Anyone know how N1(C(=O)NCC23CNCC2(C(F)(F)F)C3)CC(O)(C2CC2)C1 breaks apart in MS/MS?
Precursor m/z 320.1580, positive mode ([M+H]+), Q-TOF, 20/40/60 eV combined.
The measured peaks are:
#Peak m/z,RelativeIntensity,Ion
77.040,7,
79.055,6,
80.051,10,
81.058,8,C5H7N+
94.066,8,
96.082,36,C6H10N+
97.045,2,
114.092,72,C6H12NO+
139.088,3,
140.072,4,C7H10NO2+
144.063,6,
157.098,2,C7H13N2O2+
162.054,5,C7H7F3N+
164.069,42,C7H9F3N+
207.075,46,C8H10F3N2O+
302.148,5,C14H19F3N3O+
320.159,100,C14H21F3N3O2+
